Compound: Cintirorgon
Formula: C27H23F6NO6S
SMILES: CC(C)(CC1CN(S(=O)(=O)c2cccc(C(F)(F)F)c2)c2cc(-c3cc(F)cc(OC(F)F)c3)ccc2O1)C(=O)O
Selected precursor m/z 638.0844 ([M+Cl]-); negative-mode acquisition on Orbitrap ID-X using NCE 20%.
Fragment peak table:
208.989 100 C7H4F3O2S-
570.098 3
602.109 16 C27H22F6NO6S-
